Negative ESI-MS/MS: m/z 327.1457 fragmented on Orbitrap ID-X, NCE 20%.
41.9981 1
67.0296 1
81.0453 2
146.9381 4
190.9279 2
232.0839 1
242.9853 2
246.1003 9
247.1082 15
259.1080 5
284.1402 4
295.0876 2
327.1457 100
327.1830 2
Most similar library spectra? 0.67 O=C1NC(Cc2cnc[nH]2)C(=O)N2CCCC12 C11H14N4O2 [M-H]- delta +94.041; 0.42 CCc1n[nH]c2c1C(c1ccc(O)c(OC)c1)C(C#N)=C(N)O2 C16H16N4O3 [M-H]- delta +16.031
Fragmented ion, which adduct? [M-H]-
Calculate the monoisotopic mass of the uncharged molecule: 328.1535
Which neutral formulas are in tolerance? C15H22F2N4S (-1.1 ppm), C17H20N4O3 (-1.7 ppm), C9H22ClFN8O2 (-2.6 ppm), C10H17FN10O2 (+3.0 ppm); 24 CHNOPSFCl formulas within 5 ppm
Formula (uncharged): C17H20N4O3
Unsaturation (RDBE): 10
Structural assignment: c1cc(CCCN2C(=O)NC(Cc3cnc[nH]3)C2=O)cc(OC)c1
